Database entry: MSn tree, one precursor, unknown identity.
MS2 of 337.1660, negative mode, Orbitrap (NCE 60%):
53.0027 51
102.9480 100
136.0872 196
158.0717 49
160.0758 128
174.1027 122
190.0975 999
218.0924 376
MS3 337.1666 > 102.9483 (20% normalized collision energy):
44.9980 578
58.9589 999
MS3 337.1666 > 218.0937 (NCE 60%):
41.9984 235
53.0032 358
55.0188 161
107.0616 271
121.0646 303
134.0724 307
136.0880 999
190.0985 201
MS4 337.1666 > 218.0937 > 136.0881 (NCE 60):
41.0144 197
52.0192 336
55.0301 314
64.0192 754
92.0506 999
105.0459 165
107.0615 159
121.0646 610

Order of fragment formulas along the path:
C19H21N4O2- -(C8H9N)-> C11H12N3O2- -(C4H2O2)-> C7H10N3-
Which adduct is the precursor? [M-H]-
Determine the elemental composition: C19H22N4O2
Canonical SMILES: Cc1ccc(N2CC(C(=O)Nc3c4c(nn3C)CCC4)CC2=O)cc1
